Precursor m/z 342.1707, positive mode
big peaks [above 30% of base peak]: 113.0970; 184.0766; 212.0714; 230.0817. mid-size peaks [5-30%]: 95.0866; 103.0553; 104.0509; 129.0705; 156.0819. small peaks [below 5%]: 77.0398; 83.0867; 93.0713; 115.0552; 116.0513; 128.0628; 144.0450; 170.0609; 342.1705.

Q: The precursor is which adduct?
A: [M+H]+
Q: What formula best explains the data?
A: C20H23NO4
Q: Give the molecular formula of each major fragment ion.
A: 230.0817 C13H12NO3+, 212.0714 C13H10NO2+, 184.0766 C12H10NO+, 156.0819 C11H10N+, 116.0513 C8H6N+, 113.0970 C7H13O+, 95.0866 C7H11+
Q: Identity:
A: 1-(oxan-4-yl)ethyl 5-cyclopropyl-2-phenyl-1,3-oxazole-4-carboxylate
Q: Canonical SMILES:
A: CC(OC(=O)c1nc(-c2ccccc2)oc1C1CC1)C1CCOCC1
Q: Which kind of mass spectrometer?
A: Bruker timsTOF Pro 2
Q: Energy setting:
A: stepped 20/40/60 eV
Q: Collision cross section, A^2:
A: 181.4
